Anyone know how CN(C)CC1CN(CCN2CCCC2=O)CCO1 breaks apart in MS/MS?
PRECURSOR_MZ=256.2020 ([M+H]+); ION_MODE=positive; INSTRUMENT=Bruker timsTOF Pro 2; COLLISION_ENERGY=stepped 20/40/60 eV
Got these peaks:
(69.034, 68) (C4H5O+); (84.081, 80) (C5H10N+); (112.076, 880) (C6H10NO+); (211.145, 74) (C11H19N2O2+);
(256.202, 1000) (C13H26N3O2+)
Collision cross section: 153.4
